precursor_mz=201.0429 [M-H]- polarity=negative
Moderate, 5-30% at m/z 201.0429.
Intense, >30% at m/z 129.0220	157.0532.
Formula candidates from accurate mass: C4H9F3N4S (+0.9 ppm), C7H11N2O3P (-2.7 ppm), C8H11ClN2O2 (-3.6 ppm); 4 CHNOPSFCl formulas within 5 ppm
So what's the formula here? C8H11ClN2O2
Which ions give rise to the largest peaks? 157.0532 C7H10ClN2-, 129.0220 C5H6ClN2-
Give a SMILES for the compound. Cc1nn(C(C)C(=O)O)c(C)c1Cl
Which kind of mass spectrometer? Orbitrap ID-X
Energy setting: NCE 20
